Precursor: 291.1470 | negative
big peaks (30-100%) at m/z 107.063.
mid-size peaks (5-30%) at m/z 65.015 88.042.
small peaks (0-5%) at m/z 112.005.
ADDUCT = [M-H]-
FORMULA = C14H20N4O3
FRAGMENTS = 107.063 C6H7N2-, 88.042 C3H6NO2-, 65.015 C3HN2-
SMILES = COCC(=O)N1CCN(C(=O)c2cc(C3CC3)[nH]n2)CC1
NAME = 1-[4-(5-cyclopropyl-1H-pyrazole-3-carbonyl)piperazin-1-yl]-2-methoxyethan-1-one
INSTRUMENT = Bruker timsTOF Pro 2
COLLISION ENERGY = 60 eV
CCS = 177.2
